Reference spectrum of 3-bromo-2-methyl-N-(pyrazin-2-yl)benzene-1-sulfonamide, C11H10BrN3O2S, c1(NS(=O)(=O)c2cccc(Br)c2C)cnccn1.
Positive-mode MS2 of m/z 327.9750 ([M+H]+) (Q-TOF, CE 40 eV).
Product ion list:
low abundance: 327.976,184.085,158.083,131.074
less abundant: 168.965,158.002,94.040,69.045,67.029
abundant: 95.048,68.037
Collision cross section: 166.2
